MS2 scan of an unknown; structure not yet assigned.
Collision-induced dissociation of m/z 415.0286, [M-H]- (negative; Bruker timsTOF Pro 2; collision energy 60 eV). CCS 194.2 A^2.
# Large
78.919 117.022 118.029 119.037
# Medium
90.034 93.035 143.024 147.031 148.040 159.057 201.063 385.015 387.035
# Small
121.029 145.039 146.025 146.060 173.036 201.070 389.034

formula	C19H17BrN2O4
smiles	O=C1COc2ccc(C(=O)N3CCOC(c4ccc(Br)cc4)C3)cc2N1
name	6-[2-(4-bromophenyl)morpholine-4-carbonyl]-3,4-dihydro-2H-1,4-benzoxazin-3-one
